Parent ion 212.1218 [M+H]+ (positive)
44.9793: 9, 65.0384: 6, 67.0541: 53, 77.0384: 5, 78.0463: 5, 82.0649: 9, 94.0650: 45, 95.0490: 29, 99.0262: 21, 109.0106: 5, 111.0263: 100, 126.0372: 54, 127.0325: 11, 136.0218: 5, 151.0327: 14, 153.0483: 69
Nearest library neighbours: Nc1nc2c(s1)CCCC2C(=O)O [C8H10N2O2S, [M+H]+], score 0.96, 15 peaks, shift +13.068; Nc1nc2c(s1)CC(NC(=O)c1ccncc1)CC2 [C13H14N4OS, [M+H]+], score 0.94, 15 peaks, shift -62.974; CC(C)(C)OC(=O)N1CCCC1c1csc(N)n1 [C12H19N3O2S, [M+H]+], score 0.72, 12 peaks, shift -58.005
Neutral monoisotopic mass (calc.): 211.1143
What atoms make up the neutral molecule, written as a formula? C10H17N3S
Precursor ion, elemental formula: C10H18N3S+
Exercise: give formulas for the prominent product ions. 153.0483 C7H9N2S+; 151.0327 C7H7N2S+; 127.0325 C5H7N2S+; 126.0372 C6H8NS+; 67.0541 C5H7+
Seeing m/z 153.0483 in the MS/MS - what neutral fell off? C3H9N
What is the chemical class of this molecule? Organonitrogen compounds / Amines
Structure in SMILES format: CCCNC1CCc2nc(N)sc2C1
Instrument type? Orbitrap ID-X
Energy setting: NCE 60%
